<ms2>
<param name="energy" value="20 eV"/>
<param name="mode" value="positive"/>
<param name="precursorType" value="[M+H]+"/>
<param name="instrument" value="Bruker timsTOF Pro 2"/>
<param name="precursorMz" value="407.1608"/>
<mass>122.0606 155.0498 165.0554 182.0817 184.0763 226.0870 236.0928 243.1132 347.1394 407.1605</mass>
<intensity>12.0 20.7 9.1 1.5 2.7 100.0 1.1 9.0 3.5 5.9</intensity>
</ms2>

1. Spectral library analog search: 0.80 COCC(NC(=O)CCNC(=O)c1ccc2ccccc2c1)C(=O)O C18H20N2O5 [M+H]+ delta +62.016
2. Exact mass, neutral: 406.1529
3. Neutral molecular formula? C23H22N2O5
4. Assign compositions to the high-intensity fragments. 347.1394 C21H19N2O3+, 243.1132 C14H15N2O2+, 226.0870 C14H12NO2+, 165.0554 C9H9O3+, 155.0498 C11H7O+, 122.0606 C7H8NO+
5. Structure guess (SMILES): COC(=O)C(NC(=O)CCNC(=O)c1ccc2ccccc2c1)c1ccc(O)cc1
